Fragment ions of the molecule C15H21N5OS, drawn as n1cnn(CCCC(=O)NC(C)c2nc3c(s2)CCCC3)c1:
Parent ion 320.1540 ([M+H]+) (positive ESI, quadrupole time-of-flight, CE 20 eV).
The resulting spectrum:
strong (>30%): 320.155 [C15H22N5OS+] 166.069 [C9H12NS+]
medium (5-30%): 251.122 [C13H19N2OS+] 138.066 [C6H8N3O+] 86.060 [C4H8NO+]
weak (<5%): 253.120 168.065
Collision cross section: 169.3
